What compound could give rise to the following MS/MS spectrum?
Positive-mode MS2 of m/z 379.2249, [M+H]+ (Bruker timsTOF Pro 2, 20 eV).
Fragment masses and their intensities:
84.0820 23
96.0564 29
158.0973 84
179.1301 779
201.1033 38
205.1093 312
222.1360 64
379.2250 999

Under [M+H]+, neutral M equals 379.2249 - 1.0073 = 378.2176 Da.
Even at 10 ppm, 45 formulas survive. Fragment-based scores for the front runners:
C18H27FN6O2 -0.9 ppm, 100%
C21H26N6O +2.2 ppm, 100%
C20H30N2O5 +5.7 ppm, 100%
While C21H26N6O and C20H30N2O5 explain an equal share of the peaks, the assignment goes to C21H26N6O (+2.2 ppm, RDBE 12).
Major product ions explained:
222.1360 C10H16N5O+, loss of C11H11N
205.1093 C10H13N4O+, loss of C11H14N2
201.1033 C12H13N2O+, loss of C9H14N4
179.1301 C9H15N4+, loss of C12H12N2O
158.0973 C11H12N+, loss of C10H15N5O
Conclusion: N-[2-(4-methyl-1H-indol-3-yl)ethyl]-4-[(pyridazin-3-yl)amino]piperidine-1-carboxamide, C21H26N6O, Cc1cccc2[nH]cc(CCNC(=O)N3CCC(Nc4cccnn4)CC3)c12.
